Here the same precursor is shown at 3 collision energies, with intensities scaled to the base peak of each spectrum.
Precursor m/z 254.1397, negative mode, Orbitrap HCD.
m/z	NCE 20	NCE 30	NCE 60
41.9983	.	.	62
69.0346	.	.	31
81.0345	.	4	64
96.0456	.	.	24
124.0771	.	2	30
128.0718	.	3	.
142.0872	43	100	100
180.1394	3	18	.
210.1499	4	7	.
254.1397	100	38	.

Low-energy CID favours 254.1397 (C13H20NO4-), whereas high-energy CID favours 142.0872 (C7H12NO2-).
1. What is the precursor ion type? [M-H]-
2. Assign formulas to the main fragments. 180.1394 C11H18NO-; 142.0872 C7H12NO2-; 124.0771 C7H10NO-; 96.0456 C5H6NO-; 81.0345 C5H5O-; 69.0346 C4H5O-; 41.9983 CNO-
3. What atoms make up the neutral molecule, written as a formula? C13H21NO4
4. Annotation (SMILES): O=C(O)CC1CCN(C(=O)CC2CCCO2)CC1
